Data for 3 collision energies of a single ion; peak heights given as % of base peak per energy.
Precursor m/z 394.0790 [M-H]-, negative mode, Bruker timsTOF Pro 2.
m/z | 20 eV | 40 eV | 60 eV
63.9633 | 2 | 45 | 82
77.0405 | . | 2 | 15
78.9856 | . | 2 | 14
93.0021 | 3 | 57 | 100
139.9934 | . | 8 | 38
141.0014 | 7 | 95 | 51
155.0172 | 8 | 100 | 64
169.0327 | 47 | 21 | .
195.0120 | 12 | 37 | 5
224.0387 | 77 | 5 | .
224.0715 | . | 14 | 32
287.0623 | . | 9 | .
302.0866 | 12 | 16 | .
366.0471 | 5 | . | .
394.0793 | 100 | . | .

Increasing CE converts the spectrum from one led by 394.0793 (C18H20NO5S2-) to one led by 93.0021 (C2H5O2S-).
1. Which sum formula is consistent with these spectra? C18H21NO5S2
2. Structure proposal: CCS(=O)(=O)c1ccccc1C(=O)NC(C)c1ccc(S(C)(=O)=O)cc1
